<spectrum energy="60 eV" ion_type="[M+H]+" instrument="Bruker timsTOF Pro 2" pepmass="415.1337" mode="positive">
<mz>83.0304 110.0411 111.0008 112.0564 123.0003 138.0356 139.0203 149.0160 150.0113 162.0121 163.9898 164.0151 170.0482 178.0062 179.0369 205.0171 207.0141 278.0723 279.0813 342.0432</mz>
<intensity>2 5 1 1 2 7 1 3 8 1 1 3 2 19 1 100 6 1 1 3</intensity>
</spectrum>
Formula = C21H20ClFN4O2
Smiles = c1cc(NC(=O)c2cn(C(C)(C)C)nc2-c2ccccc2Cl)cc(C(N)=O)c1F
Name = 1-tert-butyl-N-(3-carbamoyl-4-fluorophenyl)-3-(2-chlorophenyl)-1H-pyrazole-4-carboxamide
